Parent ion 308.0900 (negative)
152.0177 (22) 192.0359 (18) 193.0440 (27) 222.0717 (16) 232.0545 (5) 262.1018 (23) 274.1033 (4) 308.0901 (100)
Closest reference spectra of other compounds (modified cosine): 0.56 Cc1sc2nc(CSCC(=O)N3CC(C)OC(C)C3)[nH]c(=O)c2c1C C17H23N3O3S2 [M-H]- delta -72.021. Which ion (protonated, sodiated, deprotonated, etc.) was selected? [M-H]-. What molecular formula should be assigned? C14H19N3OS2. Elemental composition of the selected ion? C14H18N3OS2-. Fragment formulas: 262.1018 C13H16N3OS-, 193.0440 C9H9N2OS-, 192.0359 C9H8N2OS-. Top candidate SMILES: Cc1sc2nc(CN(C)C3CCSC3)[nH]c(=O)c2c1C. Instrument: Bruker timsTOF Pro 2. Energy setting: stepped 20/40/60 eV. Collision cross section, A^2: 174.9.
